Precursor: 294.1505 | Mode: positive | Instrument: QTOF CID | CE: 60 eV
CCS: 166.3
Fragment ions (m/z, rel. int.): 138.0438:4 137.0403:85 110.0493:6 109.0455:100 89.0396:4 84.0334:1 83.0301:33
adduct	[M+H]+
formula	C16H20FNO3
smiles	Cc1ccc(C(=O)N2CCCC(CC(=O)O)CC2)c(F)c1
